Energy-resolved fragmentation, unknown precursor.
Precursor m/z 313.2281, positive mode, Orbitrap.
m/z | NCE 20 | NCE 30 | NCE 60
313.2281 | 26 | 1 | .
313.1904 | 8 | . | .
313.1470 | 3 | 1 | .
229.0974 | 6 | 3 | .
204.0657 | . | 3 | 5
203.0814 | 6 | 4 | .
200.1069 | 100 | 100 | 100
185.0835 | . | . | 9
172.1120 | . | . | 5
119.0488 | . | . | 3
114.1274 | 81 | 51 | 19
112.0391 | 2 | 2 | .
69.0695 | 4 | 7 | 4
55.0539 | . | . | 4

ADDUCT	[M+H]+
FRAGMENTS	200.1069 C13H14NO+, 114.1274 C7H16N+
FORMULA	C20H28N2O
SMILES	C(C)c1ccc2[nH]c(C)c(CN3CCCCC3CC)c(=O)c2c1
